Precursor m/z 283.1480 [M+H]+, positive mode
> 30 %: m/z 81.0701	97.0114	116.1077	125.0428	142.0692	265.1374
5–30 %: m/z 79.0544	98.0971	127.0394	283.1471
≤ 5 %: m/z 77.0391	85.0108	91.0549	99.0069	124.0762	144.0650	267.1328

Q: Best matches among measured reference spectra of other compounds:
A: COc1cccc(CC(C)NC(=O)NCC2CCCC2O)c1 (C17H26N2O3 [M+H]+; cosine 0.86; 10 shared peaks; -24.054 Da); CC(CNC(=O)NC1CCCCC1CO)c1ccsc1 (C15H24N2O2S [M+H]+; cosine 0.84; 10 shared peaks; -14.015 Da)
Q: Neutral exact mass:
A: 282.1402
Q: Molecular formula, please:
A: C14H22N2O2S
Q: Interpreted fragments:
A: 265.1374 C14H21N2OS+, 142.0692 C7H12NS+, 125.0428 C7H9S+, 97.0114 C5H5S+, 81.0701 C6H9+
Q: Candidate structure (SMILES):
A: CC(CNC(=O)NCC1CCC(O)C1)c1ccsc1
Q: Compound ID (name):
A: 3-[(3-hydroxycyclopentyl)methyl]-1-[2-(thiophen-3-yl)propyl]urea
Q: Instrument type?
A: Bruker timsTOF Pro 2
Q: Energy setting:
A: stepped 20/40/60 eV
Q: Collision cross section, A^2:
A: 162.2
